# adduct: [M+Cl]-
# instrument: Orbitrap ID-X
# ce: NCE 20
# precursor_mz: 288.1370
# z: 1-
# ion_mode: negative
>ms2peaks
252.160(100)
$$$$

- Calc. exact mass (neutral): 253.1678
- Anyone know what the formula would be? C14H23NO3
- rdbe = 4
- Write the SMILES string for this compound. O=C(O)C1CCC(NC(=O)C2CCCCCC2)C1
